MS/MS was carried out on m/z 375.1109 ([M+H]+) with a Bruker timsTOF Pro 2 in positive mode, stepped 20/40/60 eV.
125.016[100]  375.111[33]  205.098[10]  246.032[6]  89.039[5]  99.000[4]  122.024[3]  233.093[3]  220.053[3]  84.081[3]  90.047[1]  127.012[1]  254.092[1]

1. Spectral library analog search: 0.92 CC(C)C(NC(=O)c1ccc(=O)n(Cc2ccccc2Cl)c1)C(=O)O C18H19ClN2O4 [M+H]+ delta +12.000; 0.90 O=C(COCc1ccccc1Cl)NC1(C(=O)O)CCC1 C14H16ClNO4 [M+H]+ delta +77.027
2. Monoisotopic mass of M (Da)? 374.1033
3. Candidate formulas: C10H21ClFN6O4P (+0.5 ppm), C19H19ClN2O4 (+0.8 ppm), C11H20ClF5N2O4 (+1.2 ppm), C14H19ClF4N2O3 (+4.3 ppm), C18H16F2N4OS (+6.2 ppm); 142 CHNOPSFCl formulas within 10 ppm
4. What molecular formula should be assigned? C19H19ClN2O4
5. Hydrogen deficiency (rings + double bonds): 11
6. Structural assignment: O=C(NC1(C(=O)O)CCCC1)c1ccc(=O)n(Cc2ccccc2Cl)c1
